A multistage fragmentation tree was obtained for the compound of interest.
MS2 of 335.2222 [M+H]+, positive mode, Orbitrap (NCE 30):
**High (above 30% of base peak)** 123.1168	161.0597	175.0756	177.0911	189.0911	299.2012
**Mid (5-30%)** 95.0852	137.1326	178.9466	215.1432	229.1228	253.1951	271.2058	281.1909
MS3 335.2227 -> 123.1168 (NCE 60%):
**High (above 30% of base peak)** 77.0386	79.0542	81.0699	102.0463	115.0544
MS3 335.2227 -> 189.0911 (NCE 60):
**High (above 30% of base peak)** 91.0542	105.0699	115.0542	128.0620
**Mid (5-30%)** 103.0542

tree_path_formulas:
C20H31O4+ -(C11H16O4)-> C9H15+
C20H31O4+ -(C8H18O2)-> C12H13O2+
{"formula": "C20H30O4", "class": "Naphthofurans", "smiles": "CC1C2=CC(=O)OC2(O)CC2C1CCC1C(C)(C)CCC(O)C21C", "name": "1,10a-dihydroxy-4,4,7,11b-tetramethyl-1,2,3,4a,5,6,6a,7,11,11a-decahydronaphtho[2,1-f][1]benzofuran-9-one"}
